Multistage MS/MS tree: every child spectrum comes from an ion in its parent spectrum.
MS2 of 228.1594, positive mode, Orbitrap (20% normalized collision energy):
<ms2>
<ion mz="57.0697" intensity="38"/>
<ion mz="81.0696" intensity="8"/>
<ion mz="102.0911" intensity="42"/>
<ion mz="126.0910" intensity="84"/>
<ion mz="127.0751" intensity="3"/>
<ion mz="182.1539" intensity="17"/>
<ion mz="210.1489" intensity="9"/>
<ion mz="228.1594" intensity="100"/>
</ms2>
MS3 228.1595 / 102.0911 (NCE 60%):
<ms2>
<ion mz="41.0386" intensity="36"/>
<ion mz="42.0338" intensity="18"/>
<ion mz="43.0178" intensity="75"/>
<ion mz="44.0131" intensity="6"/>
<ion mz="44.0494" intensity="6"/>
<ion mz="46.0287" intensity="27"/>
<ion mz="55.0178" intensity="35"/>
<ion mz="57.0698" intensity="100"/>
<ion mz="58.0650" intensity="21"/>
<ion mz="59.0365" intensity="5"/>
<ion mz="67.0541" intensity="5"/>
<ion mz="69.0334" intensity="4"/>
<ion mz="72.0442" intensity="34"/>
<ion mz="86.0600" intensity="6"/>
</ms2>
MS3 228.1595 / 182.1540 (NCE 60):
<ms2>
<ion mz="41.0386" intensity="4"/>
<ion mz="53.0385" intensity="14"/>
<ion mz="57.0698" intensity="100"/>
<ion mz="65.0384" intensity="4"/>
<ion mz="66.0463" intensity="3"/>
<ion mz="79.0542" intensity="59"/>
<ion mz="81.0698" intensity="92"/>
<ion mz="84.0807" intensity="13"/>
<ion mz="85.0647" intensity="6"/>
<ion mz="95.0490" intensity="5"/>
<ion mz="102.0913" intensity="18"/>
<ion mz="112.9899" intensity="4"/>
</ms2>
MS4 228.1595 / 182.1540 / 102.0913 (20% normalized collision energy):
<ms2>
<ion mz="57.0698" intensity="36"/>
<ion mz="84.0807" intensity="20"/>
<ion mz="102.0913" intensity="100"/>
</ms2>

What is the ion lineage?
C12H22NO3+, minus C7H10O2 gives C5H12NO+
C12H22NO3+, minus CH2O2 gives C11H20NO+, minus C6H8 gives C5H12NO+
Which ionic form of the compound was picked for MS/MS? [M+H]+. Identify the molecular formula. C12H21NO3. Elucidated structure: CC(C)(C)C(=O)NC1CCC(C(=O)O)CC1. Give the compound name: 4-(2,2-dimethylpropanamido)cyclohexane-1-carboxylic acid.
